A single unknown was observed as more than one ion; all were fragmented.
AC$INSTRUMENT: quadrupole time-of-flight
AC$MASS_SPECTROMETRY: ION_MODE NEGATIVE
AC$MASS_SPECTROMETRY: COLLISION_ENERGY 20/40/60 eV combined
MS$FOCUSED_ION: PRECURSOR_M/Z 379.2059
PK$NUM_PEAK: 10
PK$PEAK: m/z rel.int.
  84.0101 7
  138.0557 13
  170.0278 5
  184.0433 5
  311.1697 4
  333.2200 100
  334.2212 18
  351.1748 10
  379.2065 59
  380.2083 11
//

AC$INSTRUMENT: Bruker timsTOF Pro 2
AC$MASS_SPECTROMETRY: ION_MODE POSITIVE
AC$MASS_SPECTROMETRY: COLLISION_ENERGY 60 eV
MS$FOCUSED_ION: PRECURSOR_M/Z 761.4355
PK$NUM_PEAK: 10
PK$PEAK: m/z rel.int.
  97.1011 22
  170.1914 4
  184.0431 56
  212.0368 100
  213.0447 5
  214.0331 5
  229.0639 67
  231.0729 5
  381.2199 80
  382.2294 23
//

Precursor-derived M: 380.2132 from 379.2059 as [M-H]-, 380.2141 from 761.4355 as [2M+H]+.
1. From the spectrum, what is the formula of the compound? C20H32N2O3S
2. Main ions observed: from the [M-H]- precursor, 351.1748 C18H27N2O3S-; 333.2200 C19H29N2O3-; 184.0433 C8H10NO2S-; 138.0557 C7H8NO2-; 84.0101 C3H2NO2-
3. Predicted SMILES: CCC(C)(C)C1CCC(NC(=O)CN2C(=O)CC3(CCSC3)C2=O)CC1
